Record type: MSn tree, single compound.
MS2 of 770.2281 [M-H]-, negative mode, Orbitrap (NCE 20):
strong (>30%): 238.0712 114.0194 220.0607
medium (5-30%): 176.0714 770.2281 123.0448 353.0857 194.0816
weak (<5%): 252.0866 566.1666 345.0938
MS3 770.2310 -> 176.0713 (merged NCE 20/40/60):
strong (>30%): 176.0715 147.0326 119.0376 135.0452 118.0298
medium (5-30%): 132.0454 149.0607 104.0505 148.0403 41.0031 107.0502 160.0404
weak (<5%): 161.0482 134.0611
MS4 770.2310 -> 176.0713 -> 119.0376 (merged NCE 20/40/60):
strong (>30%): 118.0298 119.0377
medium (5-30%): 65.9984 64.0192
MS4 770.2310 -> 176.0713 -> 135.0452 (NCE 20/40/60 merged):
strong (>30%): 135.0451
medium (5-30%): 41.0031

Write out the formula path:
C37H40NO17- -(C27H30O15)-> C10H10NO2- -(C3H5O)-> C7H5NO-
C37H40NO17- -(C27H30O15)-> C10H10NO2- -(C2H3N)-> C8H7O2-
What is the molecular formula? C37H41NO17
Give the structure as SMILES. COc1cc(C)c(C(=O)Oc2cc(C)c(C(=O)Oc3cc(C)c(C(=O)NC(C)C(=O)O)c(O)c3)c(OC3OC(CO)C(O)C(O)C3OC(C)=O)c2)c(OC)c1
Can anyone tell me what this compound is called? Amidepsine H
